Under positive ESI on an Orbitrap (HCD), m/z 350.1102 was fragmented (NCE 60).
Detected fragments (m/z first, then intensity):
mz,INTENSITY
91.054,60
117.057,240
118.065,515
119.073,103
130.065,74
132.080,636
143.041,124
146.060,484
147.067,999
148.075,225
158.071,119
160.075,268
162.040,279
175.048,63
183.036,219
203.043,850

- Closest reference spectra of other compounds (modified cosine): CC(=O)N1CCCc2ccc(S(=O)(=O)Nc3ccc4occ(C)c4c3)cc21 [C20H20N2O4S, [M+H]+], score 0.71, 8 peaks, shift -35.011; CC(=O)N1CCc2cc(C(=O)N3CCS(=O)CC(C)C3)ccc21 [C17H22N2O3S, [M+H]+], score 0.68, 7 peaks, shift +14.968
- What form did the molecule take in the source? [M+H]+
- Suggest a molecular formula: C17H14F3N3O2
- Which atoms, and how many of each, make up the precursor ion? C17H15F3N3O2+
- Main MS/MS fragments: 203.043 C8H6F3N2O+; 147.067 C9H9NO+; 132.080 C9H10N+
- Compound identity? EiM08-38345
- Any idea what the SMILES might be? Cn1ccc2c(OCC(=O)Nc3ccc(C(F)(F)F)nc3)cccc21
